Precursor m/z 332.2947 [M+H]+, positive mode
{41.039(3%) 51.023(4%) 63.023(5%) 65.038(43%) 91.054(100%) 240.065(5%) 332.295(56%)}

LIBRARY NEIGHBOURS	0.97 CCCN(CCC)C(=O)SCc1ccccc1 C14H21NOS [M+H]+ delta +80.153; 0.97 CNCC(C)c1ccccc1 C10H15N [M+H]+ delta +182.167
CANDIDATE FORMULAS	C22H37NO (-0.3 ppm), C19H38FNO2 (-3.7 ppm), C15H34FN7 (+4.4 ppm)
FORMULA	C22H37NO
FRAGMENTS	91.054 C7H7+, 65.038 C5H5+, 63.023 C5H3+, 51.023 C4H3+
DIAGNOSTIC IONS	91.054 = benzyl/tropylium
RDBE	5
NP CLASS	Fatty acids > Fatty amides > N-acyl amines
NAME	N-Benzylpentadecanamide
SMILES	c1cccc(CNC(=O)CCCCCCCCCCCCCC)c1
INSTRUMENT	Orbitrap ID-X, MSn scans merged into one pseudo-MS2
COLLISION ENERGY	stepped or merged NCE 20/30/40/60
